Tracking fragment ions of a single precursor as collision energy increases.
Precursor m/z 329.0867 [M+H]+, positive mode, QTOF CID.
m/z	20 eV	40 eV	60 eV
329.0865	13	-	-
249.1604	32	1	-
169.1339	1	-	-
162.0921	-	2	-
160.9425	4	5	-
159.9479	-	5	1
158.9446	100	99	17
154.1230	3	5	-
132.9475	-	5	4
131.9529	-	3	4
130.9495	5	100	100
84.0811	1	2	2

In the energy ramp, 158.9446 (C5H4BrO+) starts as the base peak and 130.9495 (C4H4Br+) ends as it.
Dominant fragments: 249.1604 C14H21N2O2+; 158.9446 C5H4BrO+; 130.9495 C4H4Br+
Composition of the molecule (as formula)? C14H21BrN2O2
Structure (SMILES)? CC(C)C(=O)NC1CCCN(Cc2ccc(Br)o2)C1
